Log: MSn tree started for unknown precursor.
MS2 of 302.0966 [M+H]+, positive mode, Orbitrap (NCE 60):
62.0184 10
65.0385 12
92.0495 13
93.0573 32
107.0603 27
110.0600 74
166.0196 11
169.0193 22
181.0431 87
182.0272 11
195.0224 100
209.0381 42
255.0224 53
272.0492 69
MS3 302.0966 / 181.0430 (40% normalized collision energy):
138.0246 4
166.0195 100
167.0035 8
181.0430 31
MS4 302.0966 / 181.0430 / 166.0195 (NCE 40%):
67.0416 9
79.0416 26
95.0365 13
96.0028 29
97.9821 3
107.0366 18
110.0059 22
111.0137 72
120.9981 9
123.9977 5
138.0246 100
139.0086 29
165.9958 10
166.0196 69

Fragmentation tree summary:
C15H16N3O2S+, minus C7H7NO gives C8H9N2OS+, minus CH3 gives C7H6N2OS+
Question: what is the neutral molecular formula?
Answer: C15H15N3O2S
Question: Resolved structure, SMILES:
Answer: COc1ccc(OC)c2sc(NCc3ccccn3)nc12
